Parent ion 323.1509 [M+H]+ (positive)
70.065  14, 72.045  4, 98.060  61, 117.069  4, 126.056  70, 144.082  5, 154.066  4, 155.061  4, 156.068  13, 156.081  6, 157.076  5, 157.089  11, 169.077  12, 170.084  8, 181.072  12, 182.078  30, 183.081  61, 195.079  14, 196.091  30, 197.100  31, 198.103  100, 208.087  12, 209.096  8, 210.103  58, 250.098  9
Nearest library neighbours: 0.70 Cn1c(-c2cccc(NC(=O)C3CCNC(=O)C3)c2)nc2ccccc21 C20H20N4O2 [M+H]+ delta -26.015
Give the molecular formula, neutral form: C18H18N4O2
Interpreted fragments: 210.103 C13H12N3+, 198.103 C12H12N3+, 126.056 C6H8NO2+, 98.060 C5H8NO+, 70.065 C4H8N+
From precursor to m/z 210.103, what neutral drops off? C5H7NO2
Which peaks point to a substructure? 70.065 = pyrrolinium (proline/pyrrolidine immonium)
What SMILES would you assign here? Cc1cc(C)c2ncc(C#N)c(NCCN3C(=O)CCC3=O)c2c1
Substance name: 4-{[2-(2,5-dioxopyrrolidin-1-yl)ethyl]amino}-6,8-dimethylquinoline-3-carbonitrile
Instrument: Bruker timsTOF Pro 2
CE: 60 eV
Collision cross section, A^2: 179.2
